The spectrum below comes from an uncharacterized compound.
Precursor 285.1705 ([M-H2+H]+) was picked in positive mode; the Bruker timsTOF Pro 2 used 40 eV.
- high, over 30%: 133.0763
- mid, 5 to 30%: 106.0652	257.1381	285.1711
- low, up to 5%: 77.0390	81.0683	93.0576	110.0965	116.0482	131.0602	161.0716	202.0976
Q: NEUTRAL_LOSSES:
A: C2H4 (ethylene) to 257.1381
Q: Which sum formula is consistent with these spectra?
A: C16H22N4O
Q: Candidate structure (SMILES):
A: NC1CN(C(=O)c2ccc3c(n2)CNCC3)CC12CCC2
